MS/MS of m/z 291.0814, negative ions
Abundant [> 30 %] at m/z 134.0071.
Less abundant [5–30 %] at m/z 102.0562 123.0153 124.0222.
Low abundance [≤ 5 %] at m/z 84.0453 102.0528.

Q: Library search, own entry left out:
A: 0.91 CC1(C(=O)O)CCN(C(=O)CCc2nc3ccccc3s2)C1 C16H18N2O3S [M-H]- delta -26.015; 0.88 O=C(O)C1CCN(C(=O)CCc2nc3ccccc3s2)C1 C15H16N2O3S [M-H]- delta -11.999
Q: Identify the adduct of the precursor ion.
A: [M-H]-
Q: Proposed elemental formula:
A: C14H16N2O3S
Q: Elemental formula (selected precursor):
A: C14H15N2O3S-
Q: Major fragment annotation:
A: 134.0071 C7H4NS-; 102.0562 C4H8NO2-; 84.0453 C4H6NO-
Q: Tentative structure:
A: O=C(O)CCCNC(=O)CCc1nc2ccccc2s1
Q: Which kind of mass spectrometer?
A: Bruker timsTOF Pro 2
Q: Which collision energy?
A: 60 eV
Q: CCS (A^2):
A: 180.3
